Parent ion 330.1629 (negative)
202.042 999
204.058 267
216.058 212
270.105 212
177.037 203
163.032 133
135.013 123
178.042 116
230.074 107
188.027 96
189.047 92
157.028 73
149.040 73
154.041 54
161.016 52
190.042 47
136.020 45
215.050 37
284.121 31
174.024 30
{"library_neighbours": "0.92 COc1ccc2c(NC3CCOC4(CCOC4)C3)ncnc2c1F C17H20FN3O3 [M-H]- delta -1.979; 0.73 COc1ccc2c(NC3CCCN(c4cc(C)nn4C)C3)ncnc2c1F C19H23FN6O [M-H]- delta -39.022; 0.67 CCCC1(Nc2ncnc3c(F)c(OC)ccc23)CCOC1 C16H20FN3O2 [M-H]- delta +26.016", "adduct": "[M-H]-", "neutral_mass": "331.1696", "candidate_formulas": "C11H22FN9S (-0.3 ppm), C18H22FN3O2 (+1.7 ppm), C10H21N9O4 (-4.5 ppm), C12H24F3N3O4 (-5.2 ppm); 37 CHNOPSFCl formulas within 10 ppm", "formula": "C18H22FN3O2", "fragments": "216.058 C11H7FN3O-; 204.058 C10H7FN3O-; 202.042 C10H5FN3O-", "name": "8-fluoro-7-methoxy-N-{6-oxaspiro[4.5]decan-9-yl}quinazolin-4-amine", "smiles": "COc1ccc2c(NC3CCOC4(CCCC4)C3)ncnc2c1F", "instrument": "Bruker timsTOF Pro 2", "collision_energy": "60 eV", "ccs": "183.6"}
